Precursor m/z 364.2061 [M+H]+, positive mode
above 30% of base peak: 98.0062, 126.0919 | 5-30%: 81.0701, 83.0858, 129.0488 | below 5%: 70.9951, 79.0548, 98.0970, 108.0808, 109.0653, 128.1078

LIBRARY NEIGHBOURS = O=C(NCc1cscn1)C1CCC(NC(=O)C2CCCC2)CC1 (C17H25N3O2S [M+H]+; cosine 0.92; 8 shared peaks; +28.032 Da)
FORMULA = C19H29N3O2S
PRECURSOR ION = C19H30N3O2S+
FRAGMENTS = 129.0488 C5H9N2S+, 126.0919 C7H12NO+, 98.0062 C4H4NS+, 83.0858 C6H11+, 81.0701 C6H9+
SMILES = CN(Cc1cscn1)C(=O)C1CCC(NC(=O)CC2CCCC2)CC1
INSTRUMENT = Bruker timsTOF Pro 2
COLLISION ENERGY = 60 eV
CCS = 189.1
